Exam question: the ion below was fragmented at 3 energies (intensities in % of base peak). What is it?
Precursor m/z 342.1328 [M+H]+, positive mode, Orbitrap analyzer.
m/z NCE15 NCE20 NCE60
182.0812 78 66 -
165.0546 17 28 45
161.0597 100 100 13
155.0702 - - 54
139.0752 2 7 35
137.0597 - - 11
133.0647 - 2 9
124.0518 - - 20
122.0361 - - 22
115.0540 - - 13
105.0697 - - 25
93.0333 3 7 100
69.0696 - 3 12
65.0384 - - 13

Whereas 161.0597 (C10H9O2+) is the most intense fragment under gentle conditions, 93.0333 (C6H5O+) prevails under harsh ones.
{"fragments": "182.0812 C9H12NO3+, 165.0546 C9H9O3+, 161.0597 C10H9O2+, 139.0752 C8H11O2+, 137.0597 C8H9O2+, 124.0518 C7H8O2+, 122.0361 C7H6O2+, 115.0540 C9H7+", "formula": "C19H19NO5", "smiles": "c1c(OC)cc(OC)cc1C(=O)NCC(c1ccco1)c1ccco1"}
